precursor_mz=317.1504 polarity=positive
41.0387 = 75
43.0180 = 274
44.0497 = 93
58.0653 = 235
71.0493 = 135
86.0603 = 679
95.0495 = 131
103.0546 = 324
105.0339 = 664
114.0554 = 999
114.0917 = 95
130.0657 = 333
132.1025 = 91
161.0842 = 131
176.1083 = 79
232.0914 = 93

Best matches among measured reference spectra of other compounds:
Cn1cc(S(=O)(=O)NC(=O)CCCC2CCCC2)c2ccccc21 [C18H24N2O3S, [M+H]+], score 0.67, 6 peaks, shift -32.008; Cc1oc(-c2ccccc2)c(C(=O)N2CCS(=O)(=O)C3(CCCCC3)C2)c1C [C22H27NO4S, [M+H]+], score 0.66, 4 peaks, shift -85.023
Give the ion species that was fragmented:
[M+H]+
Possible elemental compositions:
C10H20N8O2S (+0.4 ppm), C11H26Cl2N4O2 (-0.5 ppm), C20H19F3 (-2.4 ppm), C17H20N2O4 (+2.6 ppm); 22 CHNOPSFCl formulas within 5 ppm
What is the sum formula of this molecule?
C17H20N2O4
From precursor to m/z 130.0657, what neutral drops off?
C8H13NO4
Ring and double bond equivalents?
9
Which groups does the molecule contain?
amide; alcohol; benzene ring; morpholine
Structure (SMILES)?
O=C(Cc1cc(-c2ccccc2)on1)N1CCOCC1CCO
Instrument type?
Orbitrap ID-X
Which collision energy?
60% (normalized)
